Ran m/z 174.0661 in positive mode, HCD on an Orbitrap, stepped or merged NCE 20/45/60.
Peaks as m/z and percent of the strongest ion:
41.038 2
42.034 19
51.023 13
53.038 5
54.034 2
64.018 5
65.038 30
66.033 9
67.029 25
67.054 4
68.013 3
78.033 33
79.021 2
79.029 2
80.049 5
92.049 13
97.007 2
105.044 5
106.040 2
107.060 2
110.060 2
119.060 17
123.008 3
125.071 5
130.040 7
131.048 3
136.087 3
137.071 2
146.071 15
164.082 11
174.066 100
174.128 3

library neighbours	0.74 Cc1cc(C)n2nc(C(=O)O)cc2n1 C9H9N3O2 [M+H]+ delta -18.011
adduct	[M+H-H2O]+
neutral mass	191.0695
formula	C9H9N3O2
precursor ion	C9H8N3O+
fragments	146.071 C8H8N3+; 131.048 C7H5N3+; 130.040 C7H4N3+
neutral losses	CO (carbon monoxide) to 146.071
smiles	c1nn2c(C)cc(C)nc2c1C(=O)O
name	5,7-dimethylpyrazolo[1,5-a]pyrimidine-3-carboxylic acid
